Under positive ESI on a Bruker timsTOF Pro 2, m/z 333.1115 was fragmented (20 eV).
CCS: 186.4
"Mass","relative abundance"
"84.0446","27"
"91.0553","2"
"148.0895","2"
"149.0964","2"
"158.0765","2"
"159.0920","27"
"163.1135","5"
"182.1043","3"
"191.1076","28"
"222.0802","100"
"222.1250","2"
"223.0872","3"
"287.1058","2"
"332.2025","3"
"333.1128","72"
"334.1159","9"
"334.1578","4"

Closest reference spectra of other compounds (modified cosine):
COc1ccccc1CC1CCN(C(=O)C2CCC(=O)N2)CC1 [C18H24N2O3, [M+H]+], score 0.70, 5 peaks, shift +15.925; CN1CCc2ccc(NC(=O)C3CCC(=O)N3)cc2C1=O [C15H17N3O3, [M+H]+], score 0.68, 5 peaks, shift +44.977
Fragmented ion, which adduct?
[M+H]+
Molecular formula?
C16H17ClN4O2
Exercise: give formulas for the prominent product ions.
222.0802 C11H13ClN3+, 159.0920 C10H11N2+, 84.0446 C4H6NO+
Which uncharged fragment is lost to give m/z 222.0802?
C5H5NO2
Structural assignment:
N#Cc1ccc(N2CCN(C(=O)C3CCC(=O)N3)CC2)c(Cl)c1
What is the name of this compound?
3-chloro-4-[4-(5-oxopyrrolidine-2-carbonyl)piperazin-1-yl]benzonitrile
